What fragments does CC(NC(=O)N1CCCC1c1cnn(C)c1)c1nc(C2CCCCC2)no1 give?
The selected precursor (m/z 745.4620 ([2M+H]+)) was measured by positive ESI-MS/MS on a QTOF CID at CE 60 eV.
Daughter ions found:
Tall [30-100%]:
125.109 [C7H13N2+]	133.077 [C8H9N2+]	178.098 [C9H12N3O+]
CCS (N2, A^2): 261.2
